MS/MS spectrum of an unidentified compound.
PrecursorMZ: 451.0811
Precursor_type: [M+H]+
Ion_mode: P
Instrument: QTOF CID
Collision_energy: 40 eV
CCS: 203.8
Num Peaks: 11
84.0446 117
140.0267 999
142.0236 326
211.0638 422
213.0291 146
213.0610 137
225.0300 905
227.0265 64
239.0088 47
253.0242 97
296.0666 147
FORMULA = C20H17ClF2N4O2S
SMILES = CN(CC(=O)Nc1nc(-c2cc(F)ccc2F)cs1)CC(=O)Nc1ccccc1Cl
